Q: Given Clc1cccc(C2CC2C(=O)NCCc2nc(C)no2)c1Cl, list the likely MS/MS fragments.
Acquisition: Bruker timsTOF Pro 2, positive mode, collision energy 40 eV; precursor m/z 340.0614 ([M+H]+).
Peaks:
- Tall: 178.0184
- Medium: 111.0558 [C5H7N2O+] 115.0549 [C9H7+] 150.0232 [C9H7Cl+]
- Short: 99.0561 [C4H7N2O+] 149.0159 [C9H6Cl+]
